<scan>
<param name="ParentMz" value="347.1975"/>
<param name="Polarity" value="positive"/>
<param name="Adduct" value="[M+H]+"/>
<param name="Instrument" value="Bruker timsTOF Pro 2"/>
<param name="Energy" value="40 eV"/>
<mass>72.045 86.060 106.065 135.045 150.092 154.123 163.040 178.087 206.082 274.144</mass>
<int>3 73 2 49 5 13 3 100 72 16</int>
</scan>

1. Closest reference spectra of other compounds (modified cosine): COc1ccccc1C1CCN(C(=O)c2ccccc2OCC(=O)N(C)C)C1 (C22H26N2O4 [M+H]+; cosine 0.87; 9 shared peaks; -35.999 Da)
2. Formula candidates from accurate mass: C14H29F3N2O2S (+0.1 ppm), C20H22N6 (-1.1 ppm), C22H25F3 (-1.8 ppm), C19H26N2O4 (+2.8 ppm), C10H25F3N8S (+7.9 ppm); 39 CHNOPSFCl formulas within 10 ppm
3. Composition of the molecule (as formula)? C19H26N2O4
4. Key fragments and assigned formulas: 274.144 C16H20NO3+; 206.082 C11H12NO3+; 178.087 C10H12NO2+; 135.045 C8H7O2+; 86.060 C4H8NO+
5. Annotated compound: N,N-dimethyl-2-(2-{2-oxa-7-azaspiro[4.5]decane-7-carbonyl}phenoxy)acetamide
6. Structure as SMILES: CN(C)C(=O)COc1ccccc1C(=O)N1CCCC2(CCOC2)C1
